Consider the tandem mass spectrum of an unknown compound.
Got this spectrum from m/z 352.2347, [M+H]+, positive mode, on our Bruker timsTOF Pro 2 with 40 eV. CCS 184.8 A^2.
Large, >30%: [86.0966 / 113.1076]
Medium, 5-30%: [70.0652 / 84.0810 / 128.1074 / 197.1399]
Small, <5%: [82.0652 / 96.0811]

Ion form [M+H]+; neutral M computed as 352.2347 - 1.0073 = 351.2274.
How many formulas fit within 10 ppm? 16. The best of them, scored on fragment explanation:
C17H29N5O3 +1.1 ppm, 100%
C15H34N3O4P -3.6 ppm, 100%
C15H26FN9 -6.0 ppm, 100%
Spectrum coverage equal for C17H29N5O3 and C15H26FN9. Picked C17H29N5O3, +1.1 ppm, RDBE 6.
Taking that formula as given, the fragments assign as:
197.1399 C9H17N4O+, loss of C8H13NO2
128.1074 C7H14NO+, loss of C10H16N4O2
113.1076 C6H13N2+, loss of C11H17N3O3
86.0966 C5H12N+, loss of C12H18N4O3; leucine/isoleucine immonium
84.0810 C5H10N+, loss of C12H20N4O3
82.0652 C5H8N+, loss of C12H22N4O3
70.0652 C4H8N+, loss of C13H22N4O3
Record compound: N-[(2S)-4-methyl-1-{4-[(5-methyl-1,2,4-oxadiazol-3-yl)methyl]-1,4-diazepan-1-yl}-1-oxopentan-2-yl]acetamide [C17H29N5O3] CC(=O)NC(CC(C)C)C(=O)N1CCCN(Cc2noc(C)n2)CC1
